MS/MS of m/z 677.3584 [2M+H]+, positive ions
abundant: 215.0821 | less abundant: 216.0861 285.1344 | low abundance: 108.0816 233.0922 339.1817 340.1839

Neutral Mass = 338.1743
Formula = C19H22N4O2
Fragments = 339.1817 C19H23N4O2+, 285.1344 C15H17N4O2+, 215.0821 C12H11N2O2+
Name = N-(2-cyanoethyl)-N-(cyclopropylmethyl)-1-(2-methoxy-5-methylphenyl)-1H-pyrazole-3-carboxamide
Smiles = COc1ccc(C)cc1-n1ccc(C(=O)N(CCC#N)CC2CC2)n1
Instrument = Bruker timsTOF Pro 2
Collision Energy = 60 eV
Ccs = 250.7
